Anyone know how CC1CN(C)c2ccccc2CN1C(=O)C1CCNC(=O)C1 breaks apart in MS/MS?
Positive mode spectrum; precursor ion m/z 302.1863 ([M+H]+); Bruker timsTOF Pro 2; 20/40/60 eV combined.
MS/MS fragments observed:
S [>30%]:
302.187 [C17H24N3O2+] 160.113 [C11H14N+]
M [5-30%]:
183.113 [C9H15N2O2+] 177.139 [C11H17N2+] 148.113 [C10H14N+] 145.088 [C10H11N+] 144.081 [C10H10N+] 134.097 [C9H12N+] 132.081 [C9H10N+] 131.072 [C9H9N+] 130.065 [C9H8N+] 126.055 [C6H8NO2+] 125.072 [C6H9N2O+] 121.076 [C7H9N2+] 118.066 [C8H8N+] 91.055 [C7H7+]
Collision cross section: 166.9
